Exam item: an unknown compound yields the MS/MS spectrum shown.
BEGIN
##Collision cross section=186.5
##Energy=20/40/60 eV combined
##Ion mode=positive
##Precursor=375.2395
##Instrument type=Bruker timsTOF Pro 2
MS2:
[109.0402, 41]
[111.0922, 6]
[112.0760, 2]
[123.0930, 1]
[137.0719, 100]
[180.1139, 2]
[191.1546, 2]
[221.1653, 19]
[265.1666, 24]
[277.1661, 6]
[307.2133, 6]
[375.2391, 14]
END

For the [M+H]+ case the neutral comes to 375.2395 - 1.0073 = 374.2322 Da.
We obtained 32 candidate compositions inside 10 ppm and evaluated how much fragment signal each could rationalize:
C20H30N4O3 +1.2 ppm, 100%
C15H31ClN8O +3.4 ppm, 100%
C14H31N8O2P +3.9 ppm, 100%
C16H26N10O +8.3 ppm, 100%
Same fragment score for C20H30N4O3 and C16H26N10O; reported formula C20H30N4O3 (error +1.2 ppm, RDBE 8).
Top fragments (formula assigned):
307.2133 C16H27N4O2+, loss of C4H4O
277.1661 C14H21N4O2+, loss of C6H10O
265.1666 C13H21N4O2+, loss of C7H10O
221.1653 C13H21N2O+, loss of C7H10N2O2
137.0719 C7H9N2O+, loss of C13H22N2O2
111.0922 C6H11N2+, loss of C14H20N2O3
109.0402 C5H5N2O+, loss of C15H26N2O2
Putative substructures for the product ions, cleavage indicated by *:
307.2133 *N1CCN(C(=O)c2cnn(CC)c2C)CCC12CCOCC2
265.1666 *N(CCN(*)C(=O)C1CC1)C(=O)c1cnn(CC)c1C
137.0719 *C(=O)c1cnn(CC)c1C
111.0922 *c1cnn(CC)c1C
All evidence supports C20H30N4O3 with the connectivity CCn1ncc(C(=O)N2CCN(C(=O)C3CC3)C3(CCOCC3)CC2)c1C.
